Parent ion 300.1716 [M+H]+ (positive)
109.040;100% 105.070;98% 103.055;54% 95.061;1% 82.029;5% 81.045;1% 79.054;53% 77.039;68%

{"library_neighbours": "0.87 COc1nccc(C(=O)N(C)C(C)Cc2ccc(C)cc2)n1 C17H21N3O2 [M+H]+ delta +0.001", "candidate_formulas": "C17H21N3O2 (+3.2 ppm), C11H23F2N3O4 (-4.5 ppm), C12H27FNO4P (-6.2 ppm), C12H21F4N3O (+7.5 ppm), C10H18FN9O (+8.3 ppm); 22 CHNOPSFCl formulas within 10 ppm", "formula": "C17H21N3O2", "smiles": "Cn1cc(C(=O)N(CCc2ccccc2)C2CCOC2)cn1", "instrument": "Bruker timsTOF Pro 2", "collision_energy": "60 eV", "ccs": "167.9"}
